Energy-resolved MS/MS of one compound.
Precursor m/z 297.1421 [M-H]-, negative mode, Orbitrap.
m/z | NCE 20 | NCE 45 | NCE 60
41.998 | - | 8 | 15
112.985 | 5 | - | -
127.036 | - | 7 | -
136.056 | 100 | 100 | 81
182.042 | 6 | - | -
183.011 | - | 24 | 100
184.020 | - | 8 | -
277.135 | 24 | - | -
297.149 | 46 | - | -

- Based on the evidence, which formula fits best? C15H20F2N2O2
- Can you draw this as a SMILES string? CC1(C)OCCC1NC(=O)NCc1ccc(C(F)F)cc1
